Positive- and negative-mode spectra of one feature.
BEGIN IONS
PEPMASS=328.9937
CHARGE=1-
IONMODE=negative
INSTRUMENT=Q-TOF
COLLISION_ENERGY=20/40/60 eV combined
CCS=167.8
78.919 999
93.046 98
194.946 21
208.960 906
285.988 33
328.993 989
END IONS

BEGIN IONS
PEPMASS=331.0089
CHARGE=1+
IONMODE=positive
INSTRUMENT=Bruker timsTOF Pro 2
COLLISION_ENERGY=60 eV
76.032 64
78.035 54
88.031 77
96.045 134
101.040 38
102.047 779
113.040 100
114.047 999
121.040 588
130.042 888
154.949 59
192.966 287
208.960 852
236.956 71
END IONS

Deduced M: 330.0010 from 328.9937 as [M-H]-, 330.0016 from 331.0089 as [M+H]+.
{"formula": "C15H11BrN2O2", "fragments": "from the [M+H]+ precursor, 208.960 C9H6BrO+, 130.042 C9H6O+, 121.040 C6H5N2O+, 114.047 C9H6+, 102.047 C8H6+", "name": "6-bromo-N-(pyridin-4-yl)-2H-chromene-3-carboxamide", "smiles": "O=C(Nc1ccncc1)C1=Cc2cc(Br)ccc2OC1"}
